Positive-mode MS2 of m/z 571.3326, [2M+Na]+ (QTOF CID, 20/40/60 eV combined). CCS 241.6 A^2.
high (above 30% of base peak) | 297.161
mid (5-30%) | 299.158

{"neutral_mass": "274.1715", "formula": "C13H26N2O2S", "fragments": "297.161 C13H26N2NaO2S+"}
